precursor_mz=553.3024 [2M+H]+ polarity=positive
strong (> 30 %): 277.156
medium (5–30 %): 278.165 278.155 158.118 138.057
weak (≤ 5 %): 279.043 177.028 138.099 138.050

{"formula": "C15H20N2O3", "precursor_ion": "C30H41N4O6+", "smiles": "O=C(O)CN(C(=O)Cc1cccnc1)C1CCCCC1", "instrument": "Bruker timsTOF Pro 2", "collision_energy": "40 eV", "ccs": "226.7"}
